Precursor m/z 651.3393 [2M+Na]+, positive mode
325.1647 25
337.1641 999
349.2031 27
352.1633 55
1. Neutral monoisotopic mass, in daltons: 314.1743
2. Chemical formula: C17H22N4O2
3. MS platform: Bruker timsTOF Pro 2
4. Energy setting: 20/40/60 eV combined
5. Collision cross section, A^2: 251.0
